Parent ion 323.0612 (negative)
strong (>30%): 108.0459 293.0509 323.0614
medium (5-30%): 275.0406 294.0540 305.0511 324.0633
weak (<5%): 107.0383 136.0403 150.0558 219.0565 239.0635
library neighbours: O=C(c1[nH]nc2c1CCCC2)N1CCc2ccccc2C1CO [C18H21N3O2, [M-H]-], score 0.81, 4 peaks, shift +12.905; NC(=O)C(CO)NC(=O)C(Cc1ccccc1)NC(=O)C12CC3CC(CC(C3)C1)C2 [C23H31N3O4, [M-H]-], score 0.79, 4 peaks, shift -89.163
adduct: [M-H]-
candidate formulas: C15H14ClFN2O3 (+2.4 ppm), C11H16O11 (-2.4 ppm), C10H12ClF3N6O (-8.8 ppm); 93 CHNOPSFCl formulas within 10 ppm
formula: C15H14ClFN2O3
precursor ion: C15H13ClFN2O3-
fragments: 305.0511 C15H11ClFN2O2-; 293.0509 C14H11ClFN2O2-; 275.0406 C14H9ClFN2O-; 108.0459 C6H6NO-
name: N-[1-(4-chloro-3-fluorophenyl)-2-hydroxyethyl]-6-methyl-4-oxo-1,4-dihydropyridine-3-carboxamide
smiles: Cc1cc(=O)c(C(=O)NC(CO)c2ccc(Cl)c(F)c2)c[nH]1
instrument: Bruker timsTOF Pro 2
collision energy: stepped 20/40/60 eV
ccs: 173.5
